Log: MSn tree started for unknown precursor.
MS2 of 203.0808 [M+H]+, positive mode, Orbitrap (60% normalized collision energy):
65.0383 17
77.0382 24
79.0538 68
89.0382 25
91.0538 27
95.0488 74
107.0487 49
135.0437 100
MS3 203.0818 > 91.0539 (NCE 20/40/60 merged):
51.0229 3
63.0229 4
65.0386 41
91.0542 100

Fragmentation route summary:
C11H11N2O2+ -(C4H4N2O2)-> C7H7+
Top-ranked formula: C11H10N2O2. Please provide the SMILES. O=C(O)c1cccc(Cn2cccn2)c1.
